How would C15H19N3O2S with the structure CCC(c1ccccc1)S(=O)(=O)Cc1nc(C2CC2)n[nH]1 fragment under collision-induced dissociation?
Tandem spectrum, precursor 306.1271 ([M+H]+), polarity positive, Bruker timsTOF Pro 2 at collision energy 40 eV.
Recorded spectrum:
91.0543 100
124.0872 29
123.0795 29
119.0859 5
84.0680 5
CCS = 170.0
